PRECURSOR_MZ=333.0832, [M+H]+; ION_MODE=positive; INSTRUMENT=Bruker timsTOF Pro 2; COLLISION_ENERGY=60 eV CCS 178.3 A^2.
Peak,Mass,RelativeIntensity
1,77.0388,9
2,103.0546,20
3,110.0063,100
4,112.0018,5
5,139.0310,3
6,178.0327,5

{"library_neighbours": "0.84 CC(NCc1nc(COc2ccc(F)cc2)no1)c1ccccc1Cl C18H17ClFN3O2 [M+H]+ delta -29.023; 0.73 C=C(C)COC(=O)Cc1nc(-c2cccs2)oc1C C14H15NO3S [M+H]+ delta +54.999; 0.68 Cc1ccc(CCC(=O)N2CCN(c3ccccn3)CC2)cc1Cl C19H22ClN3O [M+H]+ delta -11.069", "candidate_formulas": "C17H17ClN2OS (+2.7 ppm), C9H12F4N4O5 (+4.6 ppm), C10H13F5N4OS (+8.7 ppm); 92 CHNOPSFCl formulas within 10 ppm", "formula": "C17H17ClN2OS", "fragments": "178.0327 C9H8NOS+; 139.0310 C8H8Cl+; 103.0546 C8H7+; 77.0388 C6H5+", "diagnostic_ions": "77.0388 = phenyl", "smiles": "c1(-c2nc(CNC(C)c3ccccc3Cl)c(C)o2)cccs1", "name": "[1-(2-chlorophenyl)ethyl]({[5-methyl-2-(thiophen-2-yl)-1,3-oxazol-4-yl]methyl})amine"}
